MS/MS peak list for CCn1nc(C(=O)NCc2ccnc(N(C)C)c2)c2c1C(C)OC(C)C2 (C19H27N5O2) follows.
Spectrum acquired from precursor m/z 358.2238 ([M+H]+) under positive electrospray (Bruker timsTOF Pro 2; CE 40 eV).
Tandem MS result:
Major: [163.087 [C9H11N2O+] 207.113 [C11H15N2O2+]]
Moderate: [135.056 [C7H7N2O+] 151.111 358.223 [C19H28N5O2+]]
Minor: [135.092 [C8H11N2+] 150.103 [C8H12N3+] 178.098 [C9H12N3O+] 179.086]
